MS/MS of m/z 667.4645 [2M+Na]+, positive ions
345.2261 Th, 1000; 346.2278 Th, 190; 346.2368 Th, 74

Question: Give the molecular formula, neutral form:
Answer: C17H30N4O2
Question: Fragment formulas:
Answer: 345.2261 C17H30N4NaO2+
Question: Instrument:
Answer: Bruker timsTOF Pro 2
Question: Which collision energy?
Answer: 20 eV
Question: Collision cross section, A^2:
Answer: 269.0
